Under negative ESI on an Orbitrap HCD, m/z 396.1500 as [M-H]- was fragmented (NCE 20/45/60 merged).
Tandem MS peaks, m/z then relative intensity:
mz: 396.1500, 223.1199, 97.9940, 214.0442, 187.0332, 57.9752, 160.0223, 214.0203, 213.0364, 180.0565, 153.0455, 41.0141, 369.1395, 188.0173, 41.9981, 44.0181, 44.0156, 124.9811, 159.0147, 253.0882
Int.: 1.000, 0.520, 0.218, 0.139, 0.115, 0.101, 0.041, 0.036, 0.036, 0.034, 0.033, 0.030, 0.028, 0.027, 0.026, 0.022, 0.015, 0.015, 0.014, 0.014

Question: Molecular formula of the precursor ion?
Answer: C20H22N5O2S-
Question: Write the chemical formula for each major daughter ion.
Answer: 214.0442 C11H8N3S-, 213.0364 C11H7N3S-, 187.0332 C10H7N2S-, 97.9940 C3H2N2S-, 41.0141 CHN2-
Question: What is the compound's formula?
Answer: C20H23N5O2S
Question: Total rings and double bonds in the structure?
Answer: 12
Question: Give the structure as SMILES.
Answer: CN(C)C(=O)N1CCC(C(=O)Nc2ncc(Cc3ccc(C#N)cc3)s2)CC1
